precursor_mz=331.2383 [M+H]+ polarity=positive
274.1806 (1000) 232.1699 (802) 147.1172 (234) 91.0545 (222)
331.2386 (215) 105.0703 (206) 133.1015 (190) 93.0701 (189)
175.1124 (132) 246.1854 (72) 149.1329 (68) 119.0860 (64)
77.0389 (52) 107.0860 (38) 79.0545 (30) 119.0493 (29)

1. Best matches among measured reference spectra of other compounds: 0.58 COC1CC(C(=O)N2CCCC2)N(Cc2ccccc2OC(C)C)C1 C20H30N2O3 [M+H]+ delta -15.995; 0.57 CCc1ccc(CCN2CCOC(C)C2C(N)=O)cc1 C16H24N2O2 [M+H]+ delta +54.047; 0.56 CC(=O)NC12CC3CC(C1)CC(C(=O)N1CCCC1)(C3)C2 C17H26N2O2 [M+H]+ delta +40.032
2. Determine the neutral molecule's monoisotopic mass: 330.2307
3. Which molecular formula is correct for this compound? C20H30N2O2
4. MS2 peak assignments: 274.1806 C17H24NO2+; 246.1854 C16H24NO+; 232.1699 C15H22NO+; 175.1124 C12H15O+; 149.1329 C11H17+; 147.1172 C11H15+; 133.1015 C10H13+
5. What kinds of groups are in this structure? amide
6. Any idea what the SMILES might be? O=C(CC12CC3CC(C1)CC(CC(=O)NC1CC1)(C3)C2)NC1CC1
7. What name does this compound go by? N-cyclopropyl-2-{3-[(cyclopropylcarbamoyl)methyl]adamantan-1-yl}acetamide
8. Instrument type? Bruker timsTOF Pro 2
9. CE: 20/40/60 eV combined
10. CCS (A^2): 182.0
